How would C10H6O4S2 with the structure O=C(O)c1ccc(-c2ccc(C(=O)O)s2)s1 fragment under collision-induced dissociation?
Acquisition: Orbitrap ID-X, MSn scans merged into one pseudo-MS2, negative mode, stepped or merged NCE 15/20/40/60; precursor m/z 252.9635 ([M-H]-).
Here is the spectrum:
Big peaks [30-100%]: 56.9802, 208.9729
Mid-size peaks [5-30%]: 106.9959, 150.9856, 164.9835
